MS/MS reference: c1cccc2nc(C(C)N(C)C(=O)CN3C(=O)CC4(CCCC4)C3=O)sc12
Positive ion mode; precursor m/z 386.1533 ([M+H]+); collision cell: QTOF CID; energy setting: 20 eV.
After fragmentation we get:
386.1535|94.5 [C20H24N3O3S+]
225.1239|23.3 [C11H17N2O3+]
194.0819|6.0 [C10H12NO3+]
193.0804|2.0 [C10H13N2S+]
166.0869|4.1 [C9H12NO2+]
162.0377|100.0 [C9H8NS+]
CCS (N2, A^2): 186.8
